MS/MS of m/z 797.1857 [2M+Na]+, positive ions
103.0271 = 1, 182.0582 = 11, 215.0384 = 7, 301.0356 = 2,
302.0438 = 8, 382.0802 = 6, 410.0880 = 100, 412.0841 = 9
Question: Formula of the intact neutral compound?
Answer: C15H16F3N5O2S
Question: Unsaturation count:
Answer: 9
Question: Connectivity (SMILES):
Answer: CN(Cc1ccccc1OC(F)(F)F)C(=O)CSc1nnnn1C1CC1
Question: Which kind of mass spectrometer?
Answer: Bruker timsTOF Pro 2
Question: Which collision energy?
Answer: 40 eV
Question: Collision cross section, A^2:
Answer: 266.2
